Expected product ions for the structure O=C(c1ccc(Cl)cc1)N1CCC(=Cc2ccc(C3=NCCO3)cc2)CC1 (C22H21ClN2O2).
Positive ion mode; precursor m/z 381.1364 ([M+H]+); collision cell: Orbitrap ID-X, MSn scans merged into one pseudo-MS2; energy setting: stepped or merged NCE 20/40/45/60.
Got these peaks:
65.039 [16] = C5H5+
74.015 [31] = C6H2+
75.023 [76] = C6H3+
94.041 [24]
111.000 [12] = C6H4Cl+
115.054 [17] = C9H7+
128.062 [18] = C10H8+
129.010 [44]
129.070 [10] = C10H9+
138.994 [100] = C7H4ClO+
139.006 [37]
152.062 [23] = C12H8+
153.070 [33] = C12H9+
154.078 [13] = C12H10+
155.085 [25] = C12H11+
171.080 [15] = C12H11O+
183.081 [49] = C13H11O+
214.123 [23] = C14H16NO+
226.123 [64] = C15H16NO+
381.137 [32] = C22H22ClN2O2+
